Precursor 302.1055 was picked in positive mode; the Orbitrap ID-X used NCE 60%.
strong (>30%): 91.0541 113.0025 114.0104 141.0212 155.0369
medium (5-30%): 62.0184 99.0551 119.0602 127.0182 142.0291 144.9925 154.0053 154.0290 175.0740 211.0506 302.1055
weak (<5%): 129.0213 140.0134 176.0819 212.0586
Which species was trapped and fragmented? [M+H]+
Neutral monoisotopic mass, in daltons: 301.0982
Give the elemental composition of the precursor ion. C16H17ClN3O+
Q: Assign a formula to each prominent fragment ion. 175.0740 C9H9N3O+, 155.0369 C7H8ClN2+, 154.0053 C7H5ClNO+, 141.0212 C6H6ClN2+, 127.0182 C9H3O+, 114.0104 C5H5ClN+, 113.0025 C8HO+, 91.0541 C7H7+
State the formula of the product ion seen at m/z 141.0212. C6H6ClN2+
What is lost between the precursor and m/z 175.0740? C7H8Cl
Peaks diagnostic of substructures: 91.0541 = benzyl/tropylium
What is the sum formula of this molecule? C16H16ClN3O
rdbe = 10
What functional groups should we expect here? lactam; aniline nitrogen; benzene ring; pyridine; piperazine; aryl chloride
Structure, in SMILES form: O=C1CN(c2ccncc2Cl)CCN1Cc1ccccc1
